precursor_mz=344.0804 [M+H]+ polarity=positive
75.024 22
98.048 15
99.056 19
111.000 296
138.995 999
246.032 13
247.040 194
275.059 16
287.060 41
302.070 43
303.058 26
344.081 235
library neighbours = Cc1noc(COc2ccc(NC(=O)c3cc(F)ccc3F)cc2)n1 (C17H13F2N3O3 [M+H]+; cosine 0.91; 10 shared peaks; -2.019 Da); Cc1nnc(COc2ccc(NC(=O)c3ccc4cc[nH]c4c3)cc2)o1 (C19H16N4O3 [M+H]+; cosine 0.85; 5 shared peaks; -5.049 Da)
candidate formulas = C13H15FN3O5P (-0.6 ppm), C17H14ClN3O3 (+2.2 ppm), C10H8F3N9O2 (-6.4 ppm); 93 CHNOPSFCl formulas within 10 ppm
formula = C17H14ClN3O3
fragments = 302.070 C15H13ClN3O2+; 138.995 C7H4ClO+; 111.000 C6H4Cl+
smiles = Cc1noc(COc2ccc(NC(=O)c3ccccc3Cl)cc2)n1
name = 2-chloro-N-{4-[(3-methyl-1,2,4-oxadiazol-5-yl)methoxy]phenyl}benzamide
instrument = Bruker timsTOF Pro 2
collision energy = stepped 20/40/60 eV
ccs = 181.8
